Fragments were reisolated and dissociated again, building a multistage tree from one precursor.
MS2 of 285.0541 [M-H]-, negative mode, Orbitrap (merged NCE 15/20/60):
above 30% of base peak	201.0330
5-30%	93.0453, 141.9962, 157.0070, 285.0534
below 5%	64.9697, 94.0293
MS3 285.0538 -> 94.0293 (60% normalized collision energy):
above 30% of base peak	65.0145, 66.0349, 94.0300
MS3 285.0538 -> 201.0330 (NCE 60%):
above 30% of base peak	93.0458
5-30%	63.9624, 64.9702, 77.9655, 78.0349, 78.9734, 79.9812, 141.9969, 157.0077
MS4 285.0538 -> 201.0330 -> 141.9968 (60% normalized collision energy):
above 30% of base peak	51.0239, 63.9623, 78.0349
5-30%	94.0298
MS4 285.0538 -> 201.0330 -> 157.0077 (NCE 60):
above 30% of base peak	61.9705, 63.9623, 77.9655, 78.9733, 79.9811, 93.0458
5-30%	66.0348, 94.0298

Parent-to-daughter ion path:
C11H13N2O5S- -(C6H9NO4S)-> C5H4NO-
C11H13N2O5S- -(C4H4O2)-> C7H9N2O3S- -(C2H5NO)-> C5H4NO2S-
C11H13N2O5S- -(C4H4O2)-> C7H9N2O3S- -(C2H4O)-> C5H5N2O2S-
formula: C11H14N2O5S
smiles: O=C(O)CC1CN(S(=O)(=O)c2cccnc2)CCO1
